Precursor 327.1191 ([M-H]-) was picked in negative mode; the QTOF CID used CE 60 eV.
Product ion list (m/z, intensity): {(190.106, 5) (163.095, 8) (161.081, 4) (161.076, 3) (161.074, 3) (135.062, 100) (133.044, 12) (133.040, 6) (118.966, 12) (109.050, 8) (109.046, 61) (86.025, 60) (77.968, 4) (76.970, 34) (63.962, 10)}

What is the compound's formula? C15H21FN2O3S
Elucidated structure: CNS(=O)(=O)CC(=O)N1CCC(Cc2ccc(F)cc2)CC1
Compound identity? 2-{4-[(4-fluorophenyl)methyl]piperidin-1-yl}-N-methyl-2-oxoethane-1-sulfonamide
